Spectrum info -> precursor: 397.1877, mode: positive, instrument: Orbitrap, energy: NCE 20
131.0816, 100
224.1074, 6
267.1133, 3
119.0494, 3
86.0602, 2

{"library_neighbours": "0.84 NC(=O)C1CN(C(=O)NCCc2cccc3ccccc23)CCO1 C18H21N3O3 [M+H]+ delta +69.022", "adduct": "[M+H]+", "formula": "C21H24N4O4", "smiles": "Cc1ccc(C(=O)Nc2cccc(CNC(=O)N3CCOC(C(N)=O)C3)c2)cc1"}
